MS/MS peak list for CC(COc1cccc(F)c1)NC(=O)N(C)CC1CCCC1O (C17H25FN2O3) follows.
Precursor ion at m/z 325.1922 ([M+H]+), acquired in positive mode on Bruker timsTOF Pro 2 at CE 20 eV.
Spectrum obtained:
Ion m/z:
325.1926 307.1827 213.1601 195.1504 170.0986 156.1031 138.0931 130.1235 112.1130 88.0401 81.0708
intensity:
48.7 56.6 2.3 2.6 9.0 21.3 12.1 100.0 34.5 12.5 6.0
annotation:
[C17H26FN2O3+] [C17H24FN2O2+] [C11H21N2O2+] - [C9H13FNO+] [C8H14NO2+] - [C7H16NO+] [C7H14N+] - [C6H9+]
CCS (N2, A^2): 178.7
